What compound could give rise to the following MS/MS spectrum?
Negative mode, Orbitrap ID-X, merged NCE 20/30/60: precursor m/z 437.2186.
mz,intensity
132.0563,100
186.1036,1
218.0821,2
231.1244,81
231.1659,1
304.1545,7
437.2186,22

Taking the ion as [M-H]-, the neutral mass is 437.2186 + 1.0073 = 438.2259 Da.
58 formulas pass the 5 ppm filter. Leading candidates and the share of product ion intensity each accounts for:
C19H31ClN8O2 +0.1 ppm, 99%
C22H32F2N4OS -1.4 ppm, 100%
C24H30N4O4 -1.9 ppm, 99%
C15H29F3N10S +2.1 ppm, 100%
C17H30N10O2S -3.5 ppm, 100%
Fragment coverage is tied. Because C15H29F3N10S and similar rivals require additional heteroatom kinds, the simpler C24H30N4O4 is chosen (-1.9 ppm; RDBE 12).
Reading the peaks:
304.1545 C17H22NO4-, loss of C7H7N3
231.1244 C12H15N4O-, loss of C12H14O3
132.0563 C7H6N3-, loss of C17H23NO4
Fragment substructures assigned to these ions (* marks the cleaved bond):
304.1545 *C(=O)C(CCC)NC(=O)Cc1ccc(OCC)c(OCC)c1
231.1244 *NC(CCC)C(=O)Nc1nc2ccccc2[nH]1
132.0563 *Nc1nc2ccccc2[nH]1
Confirmed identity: N-(1H-1,3-BENZODIAZOL-2-YL)-2-[2-(3,4-DIETHOXYPHENYL)ACETAMIDO]PENTANAMIDE, C24H30N4O4, CCCC(NC(=O)Cc1ccc(OCC)c(OCC)c1)C(=O)Nc1nc2ccccc2[nH]1
Stereoisomers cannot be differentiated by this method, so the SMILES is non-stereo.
